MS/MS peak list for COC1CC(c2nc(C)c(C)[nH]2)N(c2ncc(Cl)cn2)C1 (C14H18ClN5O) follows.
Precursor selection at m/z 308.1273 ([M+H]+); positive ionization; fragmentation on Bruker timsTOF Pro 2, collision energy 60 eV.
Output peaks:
mass = 154.018 | I = 1.00 | ion = C6H5ClN3+
mass = 112.991 | I = 0.37 | ion = C4H2ClN2+
mass = 147.093 | I = 0.35 | ion = C9H11N2+
mass = 180.033 | I = 0.33 | ion = C8H7ClN3+
mass = 142.017 | I = 0.15 | ion = C5H5ClN3+
mass = 153.022 | I = 0.14 | ion = C7H6ClN2+
mass = 132.069 | I = 0.12 | ion = C8H8N2+
mass = 131.061 | I = 0.11 | ion = C8H7N2+
mass = 85.980 | I = 0.10
mass = 127.006 | I = 0.09 | ion = C5H4ClN2+
mass = 97.077 | I = 0.08 | ion = C5H9N2+
mass = 118.053 | I = 0.06 | ion = C7H6N2+
Ion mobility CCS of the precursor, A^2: 172.2
